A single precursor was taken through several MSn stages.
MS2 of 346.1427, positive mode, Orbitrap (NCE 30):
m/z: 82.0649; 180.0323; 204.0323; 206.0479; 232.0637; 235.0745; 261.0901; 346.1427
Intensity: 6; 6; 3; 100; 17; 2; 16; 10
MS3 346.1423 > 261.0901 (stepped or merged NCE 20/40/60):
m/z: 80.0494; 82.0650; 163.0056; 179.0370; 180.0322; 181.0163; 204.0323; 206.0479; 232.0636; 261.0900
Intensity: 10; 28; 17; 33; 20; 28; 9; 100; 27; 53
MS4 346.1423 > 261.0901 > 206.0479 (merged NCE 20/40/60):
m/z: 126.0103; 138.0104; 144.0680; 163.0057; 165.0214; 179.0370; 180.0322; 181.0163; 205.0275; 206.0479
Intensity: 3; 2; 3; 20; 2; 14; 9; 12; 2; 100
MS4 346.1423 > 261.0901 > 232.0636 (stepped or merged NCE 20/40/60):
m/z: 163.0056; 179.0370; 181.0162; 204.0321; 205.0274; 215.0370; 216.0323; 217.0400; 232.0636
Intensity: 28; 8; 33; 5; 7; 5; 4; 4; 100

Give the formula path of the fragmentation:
C17H21ClN5O+ -(C4H7NO)-> C13H14ClN4+ -(C3H5N)-> C10H9ClN3+
C17H21ClN5O+ -(C4H7NO)-> C13H14ClN4+ -(CH3N)-> C12H11ClN3+
Selected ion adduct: [M+H]+. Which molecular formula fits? C17H20ClN5O. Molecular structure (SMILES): C1CN(c2ccc3cc(Cl)cnc3n2)CCN1CC(=O)NC1CC1.
